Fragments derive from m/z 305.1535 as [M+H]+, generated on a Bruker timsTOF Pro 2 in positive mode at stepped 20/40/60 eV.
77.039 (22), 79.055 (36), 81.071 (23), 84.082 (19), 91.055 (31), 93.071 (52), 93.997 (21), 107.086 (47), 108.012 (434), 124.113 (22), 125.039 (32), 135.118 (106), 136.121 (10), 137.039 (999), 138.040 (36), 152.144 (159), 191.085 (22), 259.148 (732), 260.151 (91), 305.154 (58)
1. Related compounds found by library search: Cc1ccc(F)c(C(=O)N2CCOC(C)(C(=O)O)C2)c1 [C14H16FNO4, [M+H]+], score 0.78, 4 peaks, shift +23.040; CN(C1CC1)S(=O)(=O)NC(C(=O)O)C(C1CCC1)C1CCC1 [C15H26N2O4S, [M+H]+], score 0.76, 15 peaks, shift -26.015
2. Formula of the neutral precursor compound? C13H24N2O4S
3. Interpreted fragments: 259.148 C12H23N2O2S+, 152.144 C10H18N+, 108.012 C2H6NO2S+
4. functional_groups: carboxylic acid; sulfonamide
5. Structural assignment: CN(C)S(=O)(=O)NC(C(=O)O)C(C1CCC1)C1CCC1
